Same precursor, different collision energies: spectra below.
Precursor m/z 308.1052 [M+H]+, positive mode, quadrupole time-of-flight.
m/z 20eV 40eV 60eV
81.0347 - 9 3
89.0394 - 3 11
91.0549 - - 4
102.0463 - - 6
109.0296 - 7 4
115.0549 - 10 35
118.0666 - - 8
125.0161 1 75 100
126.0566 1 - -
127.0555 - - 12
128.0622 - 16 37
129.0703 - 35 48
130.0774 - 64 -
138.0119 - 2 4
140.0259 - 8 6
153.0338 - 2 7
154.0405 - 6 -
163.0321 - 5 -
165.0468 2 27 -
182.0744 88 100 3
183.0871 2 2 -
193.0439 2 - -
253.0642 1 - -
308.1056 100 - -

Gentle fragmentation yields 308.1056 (C16H19ClNO3+) as the main ion, while stronger fragmentation makes 125.0161 (C7H6Cl+) the main ion.
FRAGMENTS: 182.0744 C10H13ClN+, 165.0468 C10H10Cl+, 130.0774 C10H10+, 129.0703 C10H9+, 128.0622 C10H8+, 127.0555 C10H7+, 125.0161 C7H6Cl+, 115.0549 C9H7+
FORMULA: C16H18ClNO3
SMILES: O=C(CC1COC(=O)C1)NC1(Cc2cccc(Cl)c2)CC1
